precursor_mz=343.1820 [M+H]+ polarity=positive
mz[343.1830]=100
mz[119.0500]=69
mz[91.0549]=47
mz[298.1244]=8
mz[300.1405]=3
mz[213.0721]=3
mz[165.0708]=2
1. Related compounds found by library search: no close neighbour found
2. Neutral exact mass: 342.1744
3. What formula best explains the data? C20H23FN2O2
4. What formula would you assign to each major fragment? 300.1405 C18H19FNO2+, 298.1244 C18H17FNO2+
5. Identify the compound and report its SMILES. C1(c2ccc(F)cc2)CC(O)CN1C(=O)c1cccc(CN(C)C)c1
6. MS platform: Bruker timsTOF Pro 2
7. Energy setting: 20/40/60 eV combined
8. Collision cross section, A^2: 176.5
